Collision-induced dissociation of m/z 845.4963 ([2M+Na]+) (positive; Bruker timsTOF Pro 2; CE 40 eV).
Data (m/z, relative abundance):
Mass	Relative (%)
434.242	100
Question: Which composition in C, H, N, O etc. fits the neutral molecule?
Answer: C24H33N3O3
Question: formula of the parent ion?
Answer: C48H66N6NaO6+
Question: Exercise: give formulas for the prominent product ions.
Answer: 434.242 C24H33N3NaO3+
